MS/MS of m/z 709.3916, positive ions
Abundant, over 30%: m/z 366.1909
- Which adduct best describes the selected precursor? [2M+Na]+
- Determine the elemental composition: C18H25N5O2
- Deduce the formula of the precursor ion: C36H50N10NaO4+
- Instrument: Bruker timsTOF Pro 2
- Which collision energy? 20 eV
- Collision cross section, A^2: 257.8
